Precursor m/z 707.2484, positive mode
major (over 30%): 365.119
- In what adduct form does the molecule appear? [2M+Na]+
- Formula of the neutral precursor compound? C18H16F2N4O
- Which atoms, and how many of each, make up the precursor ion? C36H32F4N8NaO2+
- For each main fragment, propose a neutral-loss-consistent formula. 365.119 C18H16F2N4NaO+
- Instrument: Bruker timsTOF Pro 2
- Which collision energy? 40 eV
- Collision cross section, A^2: 251.2
